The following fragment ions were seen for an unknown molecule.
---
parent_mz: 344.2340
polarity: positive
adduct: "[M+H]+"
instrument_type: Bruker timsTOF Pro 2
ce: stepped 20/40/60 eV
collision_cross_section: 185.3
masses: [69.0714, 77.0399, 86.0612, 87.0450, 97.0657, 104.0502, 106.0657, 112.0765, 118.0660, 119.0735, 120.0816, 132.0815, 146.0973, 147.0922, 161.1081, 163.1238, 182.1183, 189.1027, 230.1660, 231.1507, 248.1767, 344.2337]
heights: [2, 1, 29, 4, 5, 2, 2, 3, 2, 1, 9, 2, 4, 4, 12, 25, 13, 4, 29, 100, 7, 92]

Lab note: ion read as [M+H]+, so M = 344.2340 - 1.0073 = 343.2267 Da.
21 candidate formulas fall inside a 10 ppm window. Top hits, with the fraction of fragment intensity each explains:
C11H31FN7O2P +1.9 ppm, 66%
C20H29N3O2 +2.2 ppm, 99%
C18H34NO3P -2.6 ppm, 67%
C10H27F2N9O2 +3.3 ppm, 67%
C13H26FN9O +6.7 ppm, 96%
Looks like C20H29N3O2 is the answer: fragments fit, +2.2 ppm, RDBE 8.
Top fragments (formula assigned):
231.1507 C14H19N2O+, loss of C6H11NO
230.1660 C14H20N3+, loss of C6H10O2
182.1183 C10H16NO2+, loss of C10H14N2
163.1238 C10H15N2+, loss of C10H15NO2
86.0612 C4H8NO+, loss of C16H22N2O
Best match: N-[4-oxo-4-(4-phenylpiperazin-1-yl)butyl]cyclopentanecarboxamide (C20H29N3O2), SMILES O=C(NCCCC(=O)N1CCN(c2ccccc2)CC1)C1CCCC1
